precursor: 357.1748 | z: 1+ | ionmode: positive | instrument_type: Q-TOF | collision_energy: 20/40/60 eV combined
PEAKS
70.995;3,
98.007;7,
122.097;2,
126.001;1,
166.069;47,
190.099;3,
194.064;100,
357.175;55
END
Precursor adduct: [M+H]+
Q: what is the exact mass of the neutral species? 356.1671
Can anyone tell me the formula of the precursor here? C19H25N4OS+
Annotate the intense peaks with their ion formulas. 194.064 C10H12NOS+; 166.069 C9H12NS+; 98.007 C4H4NS+
What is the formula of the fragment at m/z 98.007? C4H4NS+
Which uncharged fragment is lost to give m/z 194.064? C9H13N3
Top-ranked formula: C19H24N4OS
IHD? 10
Detected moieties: amide, aniline nitrogen, pyridine, piperazine, thiazole
Proposed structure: Cc1nc(C2CCCC2)sc1C(=O)N1CCN(c2ccccn2)CC1
